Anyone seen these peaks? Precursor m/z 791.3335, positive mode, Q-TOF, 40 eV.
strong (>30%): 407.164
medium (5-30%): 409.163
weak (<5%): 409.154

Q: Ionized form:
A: [2M+Na]+
Q: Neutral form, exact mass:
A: 384.1732
Q: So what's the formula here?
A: C19H24N6OS
